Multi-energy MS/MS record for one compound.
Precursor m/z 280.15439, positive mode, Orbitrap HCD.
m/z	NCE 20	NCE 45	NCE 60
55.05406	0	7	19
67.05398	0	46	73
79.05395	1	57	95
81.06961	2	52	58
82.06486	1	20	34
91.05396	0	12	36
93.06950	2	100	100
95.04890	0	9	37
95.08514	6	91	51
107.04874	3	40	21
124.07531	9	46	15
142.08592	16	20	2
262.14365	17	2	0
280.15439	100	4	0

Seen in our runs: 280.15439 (C15H22NO4+) tops the low-energy scan, 93.06950 (C7H9+) tops the high-energy scan.
{"adduct": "[M+H]+", "formula": "C15H21NO4", "smiles": "O=C(NC1CC=CCC1C(=O)O)C1CCC2CC1CO2"}
